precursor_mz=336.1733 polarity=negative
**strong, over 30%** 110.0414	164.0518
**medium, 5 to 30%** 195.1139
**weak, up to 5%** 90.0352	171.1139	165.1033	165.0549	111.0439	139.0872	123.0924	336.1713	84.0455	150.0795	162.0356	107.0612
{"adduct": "[M-H]-", "neutral_mass": "337.1802", "candidate_formulas": "C19H28ClNO2 (-0.8 ppm), C17H24FN3O3 (+1.2 ppm), C17H27ClF3N (+6.4 ppm); 28 CHNOPSFCl formulas within 10 ppm", "formula": "C17H24FN3O3", "fragments": "195.1139 C10H15N2O2-; 164.0518 C9H7FNO-; 110.0414 C6H5FN-", "smiles": "O=C(CCN1CCN2CCOCC2(CO)C1)Nc1cccc(F)c1", "instrument": "Bruker timsTOF Pro 2", "collision_energy": "40 eV", "ccs": "178.5"}
